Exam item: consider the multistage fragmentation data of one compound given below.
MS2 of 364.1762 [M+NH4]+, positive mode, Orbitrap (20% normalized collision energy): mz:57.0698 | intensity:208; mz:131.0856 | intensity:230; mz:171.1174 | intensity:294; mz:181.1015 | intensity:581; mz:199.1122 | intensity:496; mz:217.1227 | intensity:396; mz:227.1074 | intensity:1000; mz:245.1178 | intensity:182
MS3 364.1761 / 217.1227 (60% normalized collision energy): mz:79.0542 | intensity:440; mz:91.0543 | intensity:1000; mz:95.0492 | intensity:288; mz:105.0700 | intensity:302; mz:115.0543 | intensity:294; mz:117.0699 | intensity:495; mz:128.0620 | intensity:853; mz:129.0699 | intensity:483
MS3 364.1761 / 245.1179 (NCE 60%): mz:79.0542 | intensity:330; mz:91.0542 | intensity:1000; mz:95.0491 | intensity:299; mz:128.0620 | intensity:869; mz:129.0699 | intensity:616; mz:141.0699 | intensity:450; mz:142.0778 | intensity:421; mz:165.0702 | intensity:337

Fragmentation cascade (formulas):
C19H26NO6+, minus C5H9NO4 gives C14H17O2+
C19H26NO6+, minus C4H9NO3 gives C15H17O3+
MolecularFormula: C19H22O6. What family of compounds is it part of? Terpene lactones. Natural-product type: Terpenoids; Sesquiterpenoids; Guaiane sesquiterpenoids. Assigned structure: C=C(CO)C(=O)OC1CC(=C)C2CC(O)C(=C)C2C2OC(=O)C(=C)C12. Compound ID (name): Cynaropicrin.
